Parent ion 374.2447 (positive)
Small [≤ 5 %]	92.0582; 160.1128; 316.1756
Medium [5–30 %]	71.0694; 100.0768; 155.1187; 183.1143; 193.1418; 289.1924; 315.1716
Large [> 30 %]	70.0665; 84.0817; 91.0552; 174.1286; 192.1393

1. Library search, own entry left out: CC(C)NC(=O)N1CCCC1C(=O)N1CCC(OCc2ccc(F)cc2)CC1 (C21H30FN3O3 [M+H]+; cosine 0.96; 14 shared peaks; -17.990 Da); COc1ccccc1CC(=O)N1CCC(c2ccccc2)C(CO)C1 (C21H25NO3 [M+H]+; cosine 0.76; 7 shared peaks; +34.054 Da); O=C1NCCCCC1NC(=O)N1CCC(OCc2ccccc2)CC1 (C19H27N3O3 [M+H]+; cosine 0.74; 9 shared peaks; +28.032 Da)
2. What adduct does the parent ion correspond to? [M+H]+
3. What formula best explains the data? C21H31N3O3
4. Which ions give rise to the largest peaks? 192.1393 C12H18NO+, 174.1286 C12H16N+, 91.0552 C7H7+, 84.0817 C5H10N+, 70.0665 C4H8N+
5. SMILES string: CC(C)NC(=O)N1CCCC1C(=O)N1CCC(OCc2ccccc2)CC1
6. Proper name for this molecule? (2S)-2-[4-(benzyloxy)piperidine-1-carbonyl]-N-(propan-2-yl)pyrrolidine-1-carboxamide
7. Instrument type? Bruker timsTOF Pro 2
8. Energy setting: 40 eV
9. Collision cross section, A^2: 196.7
